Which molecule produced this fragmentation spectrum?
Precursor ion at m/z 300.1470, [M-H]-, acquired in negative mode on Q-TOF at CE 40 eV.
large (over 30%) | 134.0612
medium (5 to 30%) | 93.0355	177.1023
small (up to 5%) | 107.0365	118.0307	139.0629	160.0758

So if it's [M-H]-, the molecule itself is 300.1470 + 1.0073 = 301.1543 Da.
Formula: C15H19N5O2, +1.3 ppm, RDBE 9 (one of 23 candidates at 10 ppm).
Which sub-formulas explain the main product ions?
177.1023 C10H13N2O-, loss of C5H5N3O
160.0758 C10H10NO-, loss of C5H8N4O
139.0629 C5H7N4O-, loss of C10H11NO
134.0612 C8H8NO-, loss of C7H10N4O
107.0365 C4H3N4-, loss of C11H15NO2
93.0355 C6H5O-, loss of C9H13N5O
Spectrum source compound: CC(C(=O)N1CCN(c2ccccc2O)CC1)n1cncn1, C15H19N5O2.
Stereochemistry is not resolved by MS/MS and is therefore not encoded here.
